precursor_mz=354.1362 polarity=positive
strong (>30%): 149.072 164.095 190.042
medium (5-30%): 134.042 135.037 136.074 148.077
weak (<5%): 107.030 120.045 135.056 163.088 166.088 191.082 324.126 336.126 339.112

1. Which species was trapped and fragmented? [M+H]+
2. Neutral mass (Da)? 353.1288
3. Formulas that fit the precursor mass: C18H16FN5O2 (+0.3 ppm), C9H22ClF2N5O5 (+3.3 ppm), C15H22F3NO3S (+4.7 ppm), C10H23ClF3N5OS (+7.2 ppm); 67 CHNOPSFCl formulas within 10 ppm
4. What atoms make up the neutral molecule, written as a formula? C18H16FN5O2
5. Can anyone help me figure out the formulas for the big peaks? 324.126 C17H15FN5O+; 190.042 C9H5FN3O+
6. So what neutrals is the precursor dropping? CH2O (formaldehyde) to 324.126
7. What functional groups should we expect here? amide, aniline nitrogen, benzene ring, aryl fluoride
8. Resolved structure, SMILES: CN1CCOc2ccc(NC(=O)c3cnn(-c4ccc(F)cc4)n3)cc21
9. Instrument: Bruker timsTOF Pro 2
10. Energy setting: 40 eV
11. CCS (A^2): 186.9
